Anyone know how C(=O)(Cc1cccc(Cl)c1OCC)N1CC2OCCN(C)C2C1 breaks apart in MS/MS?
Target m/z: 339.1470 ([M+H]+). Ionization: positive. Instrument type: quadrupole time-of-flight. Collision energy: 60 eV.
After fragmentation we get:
(68.050, 12) C4H6N+, (77.039, 53) C6H5+, (86.062, 9) C4H8NO+, (89.039, 7) C7H5+,
(113.016, 33) C6H6Cl+, (125.016, 23) C7H6Cl+, (141.011, 100) C7H6ClO+, (169.006, 11) C8H6ClO2+
Collision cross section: 173.8
